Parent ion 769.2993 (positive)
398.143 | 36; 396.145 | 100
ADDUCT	[2M+Na]+
FORMULA	C20H24ClN3O2
INSTRUMENT	Bruker timsTOF Pro 2
COLLISION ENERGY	20/40/60 eV combined
CCS	276.3
